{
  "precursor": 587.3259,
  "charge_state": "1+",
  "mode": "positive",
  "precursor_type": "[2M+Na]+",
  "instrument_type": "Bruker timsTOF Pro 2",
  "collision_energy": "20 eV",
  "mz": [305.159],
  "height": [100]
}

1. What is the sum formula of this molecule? C13H22N4O3
2. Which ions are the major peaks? 305.159 C13H22N4NaO3+
